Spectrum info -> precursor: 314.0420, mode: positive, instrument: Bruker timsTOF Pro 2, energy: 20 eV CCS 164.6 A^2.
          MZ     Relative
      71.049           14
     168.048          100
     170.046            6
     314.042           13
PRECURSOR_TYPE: [M+H]+
Possible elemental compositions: C14H13ClFNO2S (+2.5 ppm), C8H8FN9S2 (+6.1 ppm), C7H10ClF2N7OS (+7.4 ppm), C11H8F5NO4 (-8.4 ppm); 77 CHNOPSFCl formulas within 10 ppm
Formula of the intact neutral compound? C14H13ClFNO2S
In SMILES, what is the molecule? Fc1ccc(Cl)c(OCc2csc(C3CCCO3)n2)c1
